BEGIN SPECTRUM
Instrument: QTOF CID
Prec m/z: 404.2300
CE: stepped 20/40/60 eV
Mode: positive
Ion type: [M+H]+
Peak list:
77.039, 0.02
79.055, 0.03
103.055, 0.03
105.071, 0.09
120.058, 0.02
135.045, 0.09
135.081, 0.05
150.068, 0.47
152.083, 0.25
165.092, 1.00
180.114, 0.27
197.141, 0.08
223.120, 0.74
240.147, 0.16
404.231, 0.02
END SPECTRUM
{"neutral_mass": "403.2220", "fragments": "240.147 C10H18N5O2+; 223.120 C10H15N4O2+; 180.114 C9H14N3O+; 165.092 C10H13O2+; 152.083 C7H10N3O+; 150.068 C7H8N3O+; 135.045 C8H7O2+; 105.071 C8H9+", "formula": "C20H29N5O4", "smiles": "COc1ccc(OC)c(C(C)NC(=O)NCCCn2nc3n(c2=O)CCCC3)c1"}
